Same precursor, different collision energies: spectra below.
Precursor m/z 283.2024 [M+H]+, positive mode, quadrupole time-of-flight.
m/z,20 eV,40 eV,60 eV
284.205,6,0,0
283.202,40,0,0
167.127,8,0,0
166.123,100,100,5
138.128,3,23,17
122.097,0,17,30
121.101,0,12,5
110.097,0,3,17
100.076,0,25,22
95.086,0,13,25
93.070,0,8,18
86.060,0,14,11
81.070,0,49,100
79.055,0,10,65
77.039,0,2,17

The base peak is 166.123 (C10H16NO+) when the collision energy is low and 81.070 (C6H9+) when it is high.
Interpreted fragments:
166.123 C10H16NO+; 138.128 C9H16N+; 122.097 C8H12N+; 121.101 C9H13+; 110.097 C7H12N+; 100.076 C5H10NO+; 95.086 C7H11+; 93.070 C7H9+
Anyone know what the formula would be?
C15H26N2O3
Which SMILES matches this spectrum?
C1CC(C2CCCC2)N(C(=O)NCC2COCCO2)C1
